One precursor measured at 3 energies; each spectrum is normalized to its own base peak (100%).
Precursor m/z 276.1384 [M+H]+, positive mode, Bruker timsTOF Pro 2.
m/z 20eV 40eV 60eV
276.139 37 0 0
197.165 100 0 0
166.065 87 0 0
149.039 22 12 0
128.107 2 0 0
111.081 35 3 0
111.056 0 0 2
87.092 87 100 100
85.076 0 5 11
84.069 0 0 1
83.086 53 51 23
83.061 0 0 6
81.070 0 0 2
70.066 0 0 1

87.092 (C4H11N2+) becomes the base peak at high energy, while 197.165 (C11H21N2O+) holds that role at low energy.
FRAGMENTS: 197.165 C11H21N2O+; 166.065 C4H12N3O2S+; 149.039 C4H9N2O2S+; 111.081 C7H11O+; 87.092 C4H11N2+; 85.076 C4H9N2+; 83.086 C6H11+
FORMULA: C11H21N3O3S
SMILES: NS(=O)(=O)N1CCN(C(=O)CC2CCCC2)CC1
NAME: 4-(2-cyclopentylacetyl)piperazine-1-sulfonamide
